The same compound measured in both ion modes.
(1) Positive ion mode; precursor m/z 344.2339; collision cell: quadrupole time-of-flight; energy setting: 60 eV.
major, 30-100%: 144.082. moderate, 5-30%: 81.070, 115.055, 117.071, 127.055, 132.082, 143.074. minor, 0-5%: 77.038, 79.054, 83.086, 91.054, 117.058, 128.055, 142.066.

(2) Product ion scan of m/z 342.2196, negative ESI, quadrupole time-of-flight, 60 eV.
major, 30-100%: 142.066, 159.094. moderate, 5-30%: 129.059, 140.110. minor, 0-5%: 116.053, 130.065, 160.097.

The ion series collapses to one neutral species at 343.2266 from 344.2339 as [M+H]+, 343.2269 from 342.2196 as [M-H]-.
MolecularFormula: C20H29N3O2. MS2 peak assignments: from the [M-H]- precursor, 159.094 C10H11N2-; 142.066 C10H8N-; 140.110 C8H14NO-; 129.059 C9H7N-; 116.053 C8H6N-. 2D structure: CC(O)(CNC(=O)NCCc1c[nH]c2ccccc12)C1CCCCC1.
